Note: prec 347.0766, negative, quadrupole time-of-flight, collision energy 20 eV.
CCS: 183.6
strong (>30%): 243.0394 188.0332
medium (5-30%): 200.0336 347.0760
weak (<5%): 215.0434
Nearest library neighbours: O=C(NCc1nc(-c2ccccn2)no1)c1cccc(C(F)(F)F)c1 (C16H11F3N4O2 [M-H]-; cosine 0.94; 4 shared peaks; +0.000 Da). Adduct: [M-H]-. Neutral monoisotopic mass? 348.0834. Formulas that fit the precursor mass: C16H11F3N4O2 (+1.3 ppm), C12H16F4O7 (+1.9 ppm), C12H25ClO5S2 (+2.0 ppm), C9H21ClN4O6S (-9.1 ppm), C11H9F5N8 (-9.1 ppm); 114 CHNOPSFCl formulas within 10 ppm. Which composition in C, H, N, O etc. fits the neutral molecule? C16H11F3N4O2. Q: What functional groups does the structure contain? amide; benzene ring; pyridine; trifluoromethyl. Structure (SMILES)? FC(F)(F)c1ccc(C(=O)NCc2nc(-c3ccccn3)no2)cc1. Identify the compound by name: N-{[3-(pyridin-2-yl)-1,2,4-oxadiazol-5-yl]methyl}-4-(trifluoromethyl)benzamide.
